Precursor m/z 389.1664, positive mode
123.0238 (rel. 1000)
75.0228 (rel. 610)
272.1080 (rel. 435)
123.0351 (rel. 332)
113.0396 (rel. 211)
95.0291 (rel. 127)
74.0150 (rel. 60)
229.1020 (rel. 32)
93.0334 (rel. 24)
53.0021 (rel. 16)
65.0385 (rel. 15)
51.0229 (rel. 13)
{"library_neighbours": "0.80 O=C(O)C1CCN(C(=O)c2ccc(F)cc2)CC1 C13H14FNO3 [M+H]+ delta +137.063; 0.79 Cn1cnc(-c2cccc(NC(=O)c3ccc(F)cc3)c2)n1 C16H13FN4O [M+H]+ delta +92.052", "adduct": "[M+H]+", "neutral_mass": "388.1587", "candidate_formulas": "C18H26ClF5O (-0.3 ppm), C15H24N4O8 (-0.7 ppm), C24H21FN2O2 (+1.1 ppm), C17H31Cl2FO4 (+2.0 ppm), C12H25FN4O9 (-3.7 ppm); 58 CHNOPSFCl formulas within 5 ppm", "formula": "C24H21FN2O2", "precursor_ion": "C24H22FN2O2+", "fragments": "272.1080 C16H15FNO2+, 123.0238 C7H4FO+, 95.0291 C6H4F+, 75.0228 C6H3+, 74.0150 C6H2+", "smiles": "COc1ccc(C(CNC(=O)c2ccccc2F)c2c[nH]c3ccccc23)cc1", "instrument": "Orbitrap ID-X, MSn scans merged into one pseudo-MS2", "collision_energy": "NCE 20/30/40/60 merged"}
